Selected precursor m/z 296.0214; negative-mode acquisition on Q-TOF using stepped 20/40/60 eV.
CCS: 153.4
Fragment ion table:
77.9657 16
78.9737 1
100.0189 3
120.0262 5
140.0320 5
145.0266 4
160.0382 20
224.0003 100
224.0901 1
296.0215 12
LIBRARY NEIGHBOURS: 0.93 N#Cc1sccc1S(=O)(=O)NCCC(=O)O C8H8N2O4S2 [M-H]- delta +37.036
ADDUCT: [M-H]-
NEUTRAL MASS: 297.0283
CANDIDATE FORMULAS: C8H5ClFN9O (-1.0 ppm), C10H10F3NO4S (+1.4 ppm), C10H8ClF4N3O (-1.8 ppm), C15H7NO6 (+4.5 ppm); 58 CHNOPSFCl formulas within 10 ppm
FORMULA: C10H10F3NO4S
GROUPS: carboxylic acid, sulfonamide, benzene ring, trifluoromethyl
SMILES: O=C(O)CCNS(=O)(=O)c1ccccc1C(F)(F)F
